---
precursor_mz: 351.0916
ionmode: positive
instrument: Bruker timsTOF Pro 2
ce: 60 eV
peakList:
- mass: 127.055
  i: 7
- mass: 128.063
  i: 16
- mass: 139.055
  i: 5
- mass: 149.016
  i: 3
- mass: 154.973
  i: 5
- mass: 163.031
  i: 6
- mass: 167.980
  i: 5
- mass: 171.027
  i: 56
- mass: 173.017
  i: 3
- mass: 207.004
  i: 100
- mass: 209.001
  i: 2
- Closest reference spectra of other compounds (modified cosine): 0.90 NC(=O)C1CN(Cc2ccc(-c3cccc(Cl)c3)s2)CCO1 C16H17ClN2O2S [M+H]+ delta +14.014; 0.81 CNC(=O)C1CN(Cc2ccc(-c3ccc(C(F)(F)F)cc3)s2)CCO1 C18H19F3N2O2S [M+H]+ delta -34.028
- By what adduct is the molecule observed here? [M+H]+
- Give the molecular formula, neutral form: C17H19ClN2O2S
- Assign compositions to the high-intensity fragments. 207.004 C11H8ClS+, 171.027 C11H7S+
- If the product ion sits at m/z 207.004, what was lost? C6H12N2O2
- What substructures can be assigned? amide, tertiary amine, benzene ring, morpholine, thiophene, aryl chloride
- Output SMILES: CNC(=O)C1CN(Cc2ccc(-c3cccc(Cl)c3)s2)CCO1
